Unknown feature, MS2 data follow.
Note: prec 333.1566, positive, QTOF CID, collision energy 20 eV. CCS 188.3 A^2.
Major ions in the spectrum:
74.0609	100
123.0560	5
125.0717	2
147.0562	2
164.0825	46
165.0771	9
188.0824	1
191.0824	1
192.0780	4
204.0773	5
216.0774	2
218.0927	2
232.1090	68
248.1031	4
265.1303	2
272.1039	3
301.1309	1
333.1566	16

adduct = [M+H]+
formula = C16H20N4O4
smiles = COCC(N)C(=O)Nc1ccc(OCc2noc(C3CC3)n2)cc1
